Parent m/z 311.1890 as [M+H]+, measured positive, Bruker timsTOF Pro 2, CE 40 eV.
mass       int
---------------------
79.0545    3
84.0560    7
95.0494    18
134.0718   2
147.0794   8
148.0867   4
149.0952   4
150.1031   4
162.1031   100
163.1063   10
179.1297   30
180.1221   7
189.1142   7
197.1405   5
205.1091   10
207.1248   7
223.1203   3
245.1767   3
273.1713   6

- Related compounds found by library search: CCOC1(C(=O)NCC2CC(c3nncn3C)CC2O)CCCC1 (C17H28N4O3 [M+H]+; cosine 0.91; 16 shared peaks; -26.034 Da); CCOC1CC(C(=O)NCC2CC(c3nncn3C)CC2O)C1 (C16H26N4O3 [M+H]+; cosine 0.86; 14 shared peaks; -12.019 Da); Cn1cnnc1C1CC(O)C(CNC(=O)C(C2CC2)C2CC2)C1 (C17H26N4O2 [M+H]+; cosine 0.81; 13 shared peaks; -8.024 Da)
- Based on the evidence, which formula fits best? C15H23FN4O2
- Molecular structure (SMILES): O=C(NCC1CC(c2nncn2C)CC1O)C1(F)CCCC1
